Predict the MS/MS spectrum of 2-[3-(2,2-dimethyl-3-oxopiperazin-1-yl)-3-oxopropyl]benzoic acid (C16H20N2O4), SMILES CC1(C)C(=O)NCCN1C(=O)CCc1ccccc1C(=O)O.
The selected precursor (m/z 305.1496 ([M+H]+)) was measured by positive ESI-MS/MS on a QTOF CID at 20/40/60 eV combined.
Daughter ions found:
103.0547	22	C8H7+
112.0763	77	C6H10NO+
129.1027	13	C6H13N2O+
131.0495	29	C9H7O+
159.0445	8	C10H7O2+
201.1030	6	C12H13N2O+
202.0873	30	C12H12NO2+
220.0978	9	C12H14NO3+
259.1444	8	C15H19N2O2+
277.1555	10	C15H21N2O3+
287.1394	100	C16H19N2O3+
305.1505	14	C16H21N2O4+
Collision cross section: 169.3
